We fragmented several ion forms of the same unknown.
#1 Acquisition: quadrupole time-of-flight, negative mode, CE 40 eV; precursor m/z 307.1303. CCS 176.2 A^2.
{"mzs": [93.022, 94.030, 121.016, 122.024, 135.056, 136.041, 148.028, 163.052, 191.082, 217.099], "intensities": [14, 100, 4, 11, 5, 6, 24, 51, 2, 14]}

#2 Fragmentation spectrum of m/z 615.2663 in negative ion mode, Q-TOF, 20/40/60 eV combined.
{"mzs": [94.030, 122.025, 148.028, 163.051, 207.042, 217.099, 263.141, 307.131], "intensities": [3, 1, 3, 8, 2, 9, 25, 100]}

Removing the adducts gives 308.1376 from 307.1303 as [M-H]-, 308.1368 from 615.2663 as [2M-H]-.
Question: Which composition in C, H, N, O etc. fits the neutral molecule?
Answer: C15H20N2O5
Question: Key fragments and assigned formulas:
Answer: from the [2M-H]- precursor, 307.131 C15H19N2O5-; 263.141 C14H19N2O3-; 217.099 C12H13N2O2-; 163.051 C8H7N2O2-; 94.030 C5H4NO-
Question: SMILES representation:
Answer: CCOC1CC(NC(=O)c2cc[nH]c(=O)c2)(C(=O)O)C1(C)C
Question: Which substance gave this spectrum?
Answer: 3-ethoxy-2,2-dimethyl-1-(2-oxo-1,2-dihydropyridine-4-amido)cyclobutane-1-carboxylic acid
